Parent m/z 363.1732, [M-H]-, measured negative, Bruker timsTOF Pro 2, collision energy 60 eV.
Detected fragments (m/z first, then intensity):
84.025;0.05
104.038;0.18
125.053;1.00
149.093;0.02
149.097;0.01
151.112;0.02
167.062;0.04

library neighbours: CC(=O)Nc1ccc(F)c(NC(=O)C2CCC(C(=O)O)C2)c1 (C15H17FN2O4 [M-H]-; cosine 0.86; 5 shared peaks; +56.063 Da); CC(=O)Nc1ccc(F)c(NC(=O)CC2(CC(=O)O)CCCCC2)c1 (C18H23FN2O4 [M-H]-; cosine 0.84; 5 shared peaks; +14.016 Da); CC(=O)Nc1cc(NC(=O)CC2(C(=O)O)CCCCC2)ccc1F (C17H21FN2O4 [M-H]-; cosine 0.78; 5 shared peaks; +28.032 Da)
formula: C19H25FN2O4
fragments: 125.053 C6H6FN2-; 104.038 C6H4N2-
smiles: CC(=O)Nc1ccc(F)c(NC(=O)C(C)(CC(=O)O)C2CCCCC2)c1
